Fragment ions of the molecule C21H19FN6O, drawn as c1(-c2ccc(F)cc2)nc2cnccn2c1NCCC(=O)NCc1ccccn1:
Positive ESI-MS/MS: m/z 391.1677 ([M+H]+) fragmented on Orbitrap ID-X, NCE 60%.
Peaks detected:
97.039 63
106.040 21
107.060 6
109.076 30
110.060 47
124.050 16
136.055 10
145.076 5
200.062 24
202.077 100
213.070 14
214.077 10
221.082 12
228.081 8
229.088 5
241.088 93
